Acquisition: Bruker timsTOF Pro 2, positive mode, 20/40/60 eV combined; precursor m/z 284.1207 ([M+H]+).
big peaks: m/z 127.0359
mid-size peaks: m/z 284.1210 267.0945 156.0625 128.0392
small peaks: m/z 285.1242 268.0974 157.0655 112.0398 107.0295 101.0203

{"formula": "C13H15F2N3O2", "fragments": "267.0945 C13H13F2N2O2+; 156.0625 C8H8F2N+; 127.0359 C7H5F2+; 107.0295 C7H4F+", "smiles": "NC(=O)C1CN(Cc2c(F)cccc2F)CC1C(N)=O"}
